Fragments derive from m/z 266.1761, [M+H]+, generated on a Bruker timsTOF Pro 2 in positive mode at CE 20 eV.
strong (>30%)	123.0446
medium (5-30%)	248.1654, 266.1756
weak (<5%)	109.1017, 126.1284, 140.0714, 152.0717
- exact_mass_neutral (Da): 265.1678
- Formula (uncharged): C15H23NO3
- What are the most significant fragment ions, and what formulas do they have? 248.1654 C15H22NO2+, 126.1284 C8H16N+, 123.0446 C7H7O2+
- What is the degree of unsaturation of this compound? 5
- Give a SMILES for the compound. Cc1coc(C)c1C(=O)NCC(O)C1CCCCC1
